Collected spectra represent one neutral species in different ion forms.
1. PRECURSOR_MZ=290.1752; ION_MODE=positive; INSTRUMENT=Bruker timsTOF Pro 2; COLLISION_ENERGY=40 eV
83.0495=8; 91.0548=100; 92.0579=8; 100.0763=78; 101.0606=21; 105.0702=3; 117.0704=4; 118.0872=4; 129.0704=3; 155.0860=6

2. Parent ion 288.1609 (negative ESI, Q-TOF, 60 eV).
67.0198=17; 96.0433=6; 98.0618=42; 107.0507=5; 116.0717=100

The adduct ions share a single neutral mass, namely 289.1679 from 290.1752 as [M+H]+; 289.1682 from 288.1609 as [M-H]-.
{"formula": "C17H23NO3", "fragments": "from the [M-H]- precursor, 116.0717 C5H10NO2-; 107.0507 C7H7O-; 98.0618 C5H8NO-; 67.0198 C4H3O-", "name": "4-[2-(3-phenylcyclobutyl)acetamido]pentanoic acid", "smiles": "CC(CCC(=O)O)NC(=O)CC1CC(c2ccccc2)C1"}
